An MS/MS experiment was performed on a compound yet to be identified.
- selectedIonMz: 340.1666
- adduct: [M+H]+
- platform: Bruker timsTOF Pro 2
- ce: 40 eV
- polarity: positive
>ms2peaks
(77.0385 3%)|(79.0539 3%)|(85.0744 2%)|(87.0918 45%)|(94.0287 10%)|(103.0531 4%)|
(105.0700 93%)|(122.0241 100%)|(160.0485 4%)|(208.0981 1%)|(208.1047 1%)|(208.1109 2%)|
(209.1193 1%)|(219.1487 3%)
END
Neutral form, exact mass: 339.1583. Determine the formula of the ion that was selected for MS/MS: C19H22N3O3+. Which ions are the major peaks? 122.0241 C6H4NO2+; 105.0700 C8H9+; 103.0531 C8H7+; 94.0287 C5H4NO+; 87.0918 C4H11N2+. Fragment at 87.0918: C4H11N2+. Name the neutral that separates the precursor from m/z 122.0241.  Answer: C13H18N2O. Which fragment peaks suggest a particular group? 77.0385 = phenyl. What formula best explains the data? C19H21N3O3. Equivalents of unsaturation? 11. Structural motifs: amide, benzene ring, pyridine, piperazine. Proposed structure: Cc1cccc(CC(=O)N2CCN(C(=O)c3ccc(=O)[nH]c3)CC2)c1.
